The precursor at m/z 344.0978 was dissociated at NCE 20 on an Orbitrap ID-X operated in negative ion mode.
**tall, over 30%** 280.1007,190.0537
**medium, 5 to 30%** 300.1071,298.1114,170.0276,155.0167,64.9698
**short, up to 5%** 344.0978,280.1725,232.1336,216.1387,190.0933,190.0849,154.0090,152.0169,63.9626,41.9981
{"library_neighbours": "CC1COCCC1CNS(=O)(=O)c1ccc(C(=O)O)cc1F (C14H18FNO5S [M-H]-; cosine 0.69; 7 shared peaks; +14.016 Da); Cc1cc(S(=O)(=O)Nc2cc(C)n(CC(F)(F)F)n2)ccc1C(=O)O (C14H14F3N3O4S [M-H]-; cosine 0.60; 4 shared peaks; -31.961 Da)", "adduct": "[M-H]-", "neutral_mass": "345.1046", "formula": "C15H20FNO5S", "precursor_ion": "C15H19FNO5S-", "neutral_losses": "CO2 (carbon dioxide) to 300.1071", "smiles": "Cc1cc(C(=O)O)c(F)c(S(=O)(=O)NCC2CCOCC2C)c1"}
